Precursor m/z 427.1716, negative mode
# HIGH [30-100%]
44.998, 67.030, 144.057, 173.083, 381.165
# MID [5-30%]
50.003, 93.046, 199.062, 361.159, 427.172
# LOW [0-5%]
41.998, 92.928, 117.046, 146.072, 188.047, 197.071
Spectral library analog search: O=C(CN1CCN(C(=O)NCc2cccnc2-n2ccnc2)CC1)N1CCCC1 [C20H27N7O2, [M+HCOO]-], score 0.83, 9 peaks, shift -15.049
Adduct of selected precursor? [M+HCOO]-
Exact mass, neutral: 382.1729
Formulas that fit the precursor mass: C27H23FO (+0.3 ppm), C17H21F3N6O (+1.3 ppm), C13H23N10O2P (-2.4 ppm), C24H24F2O2 (-2.7 ppm), C22H23F5 (+3.7 ppm); 42 CHNOPSFCl formulas within 5 ppm
Molecular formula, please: C17H21F3N6O
Key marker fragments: 41.998 = cyanate
Assigned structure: O=C(NCc1ccnc(-n2ccnc2)c1)NCC1CCN(CC(F)(F)F)C1
Instrument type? Orbitrap ID-X, MSn scans merged into one pseudo-MS2
Collision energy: stepped or merged NCE 15/20/40/60
